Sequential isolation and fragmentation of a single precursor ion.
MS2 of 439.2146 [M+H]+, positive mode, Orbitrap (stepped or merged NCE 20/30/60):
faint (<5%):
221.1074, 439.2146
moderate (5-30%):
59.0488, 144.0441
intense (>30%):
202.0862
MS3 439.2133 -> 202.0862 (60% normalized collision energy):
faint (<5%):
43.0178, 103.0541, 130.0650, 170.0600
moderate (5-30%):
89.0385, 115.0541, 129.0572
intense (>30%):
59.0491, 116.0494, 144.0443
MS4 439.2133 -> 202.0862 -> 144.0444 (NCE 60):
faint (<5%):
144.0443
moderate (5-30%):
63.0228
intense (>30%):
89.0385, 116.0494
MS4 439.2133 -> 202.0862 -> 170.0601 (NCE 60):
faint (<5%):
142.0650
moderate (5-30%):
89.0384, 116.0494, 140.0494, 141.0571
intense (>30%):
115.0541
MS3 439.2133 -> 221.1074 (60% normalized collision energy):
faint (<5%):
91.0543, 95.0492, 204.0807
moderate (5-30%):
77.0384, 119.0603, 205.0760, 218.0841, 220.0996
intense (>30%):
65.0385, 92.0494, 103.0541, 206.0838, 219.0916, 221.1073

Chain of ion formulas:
C27H27N4O2+ -(C15H15N3)-> C12H12NO2+ -(C3H6O)-> C9H6NO+
C27H27N4O2+ -(C15H15N3)-> C12H12NO2+ -(CH4O)-> C11H8NO+
C27H27N4O2+ -(C12H14N2O2)-> C15H13N2+
{"formula": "C27H26N4O2", "smiles": "COCCn1cc(C(=O)NC(Cc2ccccc2)c2nc3ccccc3[nH]2)c2ccccc21"}
